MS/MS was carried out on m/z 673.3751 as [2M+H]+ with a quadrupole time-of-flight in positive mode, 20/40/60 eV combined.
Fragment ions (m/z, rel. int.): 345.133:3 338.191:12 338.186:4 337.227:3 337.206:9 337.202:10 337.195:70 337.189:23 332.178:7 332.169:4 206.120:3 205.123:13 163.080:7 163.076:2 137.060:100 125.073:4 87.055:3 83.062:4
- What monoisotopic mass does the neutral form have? 336.1849
- What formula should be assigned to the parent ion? C36H51F2N4O6+
- Assign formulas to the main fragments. 205.123 C13H17O2+; 137.060 C8H9O2+; 83.062 C4H7N2+
- Assignment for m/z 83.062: C4H7N2+
- Best-fit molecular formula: C18H25FN2O3
- How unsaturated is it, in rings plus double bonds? 7
- What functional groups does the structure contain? amide; methoxy; secondary amine; benzene ring; pyrrolidine
- Compound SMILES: COc1cc(CNC(=O)C2(F)CCNC2)ccc1OC1CCCC1
